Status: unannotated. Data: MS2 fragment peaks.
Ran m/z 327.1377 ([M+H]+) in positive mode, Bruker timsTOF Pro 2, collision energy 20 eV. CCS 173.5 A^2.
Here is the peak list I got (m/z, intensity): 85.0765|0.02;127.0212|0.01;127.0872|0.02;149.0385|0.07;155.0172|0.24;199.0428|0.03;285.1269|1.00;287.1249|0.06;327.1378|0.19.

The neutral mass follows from [M+H]+ as 327.1377 - 1.0073 = 326.1304 Da.
53 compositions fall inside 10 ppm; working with C15H22N2O4S (+1.2 ppm; RDBE 6).
Fragment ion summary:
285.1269 C13H21N2O3S+, loss of ketene (C2H2O)
199.0428 C9H11O3S+, loss of C6H12N2O
155.0172 C7H7O2S+, loss of C8H16N2O2
Annotated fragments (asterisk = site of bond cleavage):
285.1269 *N1CCN(S(=O)(=O)c2cc(C)ccc2OCC)CC1
199.0428 *S(=O)(=O)c1cc(C)ccc1OCC
155.0172 *c1ccc(C)cc1S(*)(=O)=O
Structure: CCOc1ccc(C)cc1S(=O)(=O)N1CCN(C(C)=O)CC1 (C15H22N2O4S).
